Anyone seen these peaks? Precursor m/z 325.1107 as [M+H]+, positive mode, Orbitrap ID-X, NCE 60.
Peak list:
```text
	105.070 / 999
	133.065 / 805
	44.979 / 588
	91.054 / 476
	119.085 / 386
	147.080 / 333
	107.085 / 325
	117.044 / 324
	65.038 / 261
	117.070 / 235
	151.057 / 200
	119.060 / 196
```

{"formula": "C17H16N4OS", "smiles": "Cc1ccc(C)c(C(=O)CSc2nnnn2-c2ccccc2)c1"}
